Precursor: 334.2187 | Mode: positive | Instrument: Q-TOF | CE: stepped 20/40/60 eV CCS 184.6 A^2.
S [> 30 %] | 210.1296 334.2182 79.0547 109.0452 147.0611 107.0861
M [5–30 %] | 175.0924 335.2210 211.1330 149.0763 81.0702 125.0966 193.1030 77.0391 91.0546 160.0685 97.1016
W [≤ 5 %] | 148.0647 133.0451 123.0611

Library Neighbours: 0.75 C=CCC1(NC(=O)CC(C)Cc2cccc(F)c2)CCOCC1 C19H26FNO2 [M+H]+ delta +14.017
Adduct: [M+H]+
Candidate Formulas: C17H29F2NO3 (-0.4 ppm), C20H28FNO2 (+3.0 ppm), C12H27N7O4 (-3.1 ppm), C15H29ClFN5 (+5.6 ppm); 13 CHNOPSFCl formulas within 10 ppm
Formula: C20H28FNO2
Fragments: 210.1296 C12H17FNO+; 109.0452 C7H6F+; 79.0547 C6H7+
Smiles: C(NC(=O)CCC1CCCC1)C1(c2cccc(F)c2)CCOCC1
